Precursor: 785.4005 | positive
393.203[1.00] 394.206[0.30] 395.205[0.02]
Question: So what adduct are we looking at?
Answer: [2M+H]+
Question: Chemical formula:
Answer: C21H24N6O2
Question: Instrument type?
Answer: Bruker timsTOF Pro 2
Question: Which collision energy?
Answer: 20 eV
Question: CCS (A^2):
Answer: 253.3
